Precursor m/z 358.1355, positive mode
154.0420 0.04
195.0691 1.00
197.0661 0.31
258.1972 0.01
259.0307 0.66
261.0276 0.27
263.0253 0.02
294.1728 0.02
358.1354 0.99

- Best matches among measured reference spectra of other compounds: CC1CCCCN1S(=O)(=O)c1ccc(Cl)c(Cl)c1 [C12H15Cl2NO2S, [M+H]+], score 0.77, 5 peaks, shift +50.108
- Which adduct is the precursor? [M+H]+
- Molecule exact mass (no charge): 357.1278
- Candidate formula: C16H24ClN3O2S
- Write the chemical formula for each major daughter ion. 259.0307 C10H12ClN2O2S+, 195.0691 C10H12ClN2+, 154.0420 C8H9ClN+
- Canonical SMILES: CC1CCN(S(=O)(=O)N2CCN(c3ccc(Cl)cc3)CC2)CC1
- Which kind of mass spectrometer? Bruker timsTOF Pro 2
- Energy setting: 20 eV
- Collision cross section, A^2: 182.2
